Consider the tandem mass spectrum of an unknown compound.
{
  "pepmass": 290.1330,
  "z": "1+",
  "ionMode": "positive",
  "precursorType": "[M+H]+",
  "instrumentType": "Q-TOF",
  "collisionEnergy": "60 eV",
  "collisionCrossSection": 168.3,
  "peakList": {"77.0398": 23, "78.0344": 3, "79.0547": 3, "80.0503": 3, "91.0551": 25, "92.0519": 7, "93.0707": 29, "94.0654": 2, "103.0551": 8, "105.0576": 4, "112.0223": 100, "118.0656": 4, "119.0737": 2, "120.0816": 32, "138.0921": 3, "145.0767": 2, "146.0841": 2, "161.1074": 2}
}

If [M+H]+ is correct, the neutral compound is 290.1330 - 1.0073 = 289.1257 Da.
27 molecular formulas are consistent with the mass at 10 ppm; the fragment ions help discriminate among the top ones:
C12H20FN3O2S -1.0 ppm, 99%
C15H19N3OS +2.9 ppm, 100%
C12H17F2N3O3 +6.7 ppm, 99%
C8H16FN9S +8.2 ppm, 100%
Tied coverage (C15H19N3OS / C8H16FN9S). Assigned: C15H19N3OS | +2.9 ppm | RDBE 8
Breaking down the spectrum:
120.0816 C8H10N+, loss of C7H10N2OS
118.0656 C8H8N+, loss of C7H12N2OS
112.0223 C5H6NS+, loss of C10H14N2O
105.0576 C7H7N+, loss of C8H13N2OS
103.0551 C8H7+, loss of C7H13N3OS
91.0551 C7H7+, loss of C8H13N3OS
80.0503 C5H6N+, loss of C10H14N2OS
Fragment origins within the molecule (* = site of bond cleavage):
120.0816 *c1ccc(C(C)C)cn1
118.0656 *c1ccc(C(C)C)cn1
112.0223 *CCc1nccs1
80.0503 *c1ccc(*)nc1
Record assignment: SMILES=CC(C)c1ccc(C(=O)N(C)CCc2nccs2)nc1; formula=C15H19N3OS
